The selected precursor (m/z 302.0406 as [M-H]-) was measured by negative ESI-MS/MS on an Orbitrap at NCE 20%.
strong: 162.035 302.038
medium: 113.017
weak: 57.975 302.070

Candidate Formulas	C14H10FN3O2S (+0.3 ppm), C7H18N3O4PS2 (+0.8 ppm), C9H13F3NO5P (-1.5 ppm), C17H9N3OS (+4.1 ppm), C9H5F4N7O (-4.3 ppm); 26 CHNOPSFCl formulas within 5 ppm
Formula	C14H10FN3O2S
Rdbe	11
Smiles	Cc1cnc(NC(=O)c2c[nH]c3c(F)cccc3c2=O)s1
